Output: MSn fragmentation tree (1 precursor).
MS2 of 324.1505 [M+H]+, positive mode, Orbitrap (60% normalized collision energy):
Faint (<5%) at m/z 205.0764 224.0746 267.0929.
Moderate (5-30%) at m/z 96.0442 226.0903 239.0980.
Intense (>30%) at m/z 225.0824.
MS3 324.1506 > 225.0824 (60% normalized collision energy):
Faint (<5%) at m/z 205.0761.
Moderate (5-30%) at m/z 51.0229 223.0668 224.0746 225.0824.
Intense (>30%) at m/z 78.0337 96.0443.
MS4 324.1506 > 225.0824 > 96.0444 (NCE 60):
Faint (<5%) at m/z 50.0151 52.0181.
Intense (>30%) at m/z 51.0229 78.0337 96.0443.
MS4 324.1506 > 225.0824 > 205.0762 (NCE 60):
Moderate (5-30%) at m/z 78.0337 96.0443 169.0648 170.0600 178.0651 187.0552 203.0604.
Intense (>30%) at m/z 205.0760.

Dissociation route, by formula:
C19H19FN3O+ -(C5H9NO)-> C14H10FN2+ -(FH)-> C14H9N2+
Question: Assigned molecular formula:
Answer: C19H18FN3O
Question: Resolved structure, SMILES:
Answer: O=C(CCc1c(-c2ccc(F)cc2)nc2ccccn12)NC1CC1
